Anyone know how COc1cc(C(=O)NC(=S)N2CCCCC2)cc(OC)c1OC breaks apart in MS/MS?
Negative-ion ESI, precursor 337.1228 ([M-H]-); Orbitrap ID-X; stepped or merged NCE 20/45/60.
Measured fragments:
mass:337.1228, y:1.000, annotation:C16H21N2O4S-; mass:307.0771, y:0.112; mass:184.0204, y:0.047; mass:153.0556, y:0.110, annotation:C8H9O3-; mass:153.0192, y:0.072; mass:138.0314, y:0.069; mass:57.9752, y:0.513, annotation:CNS-
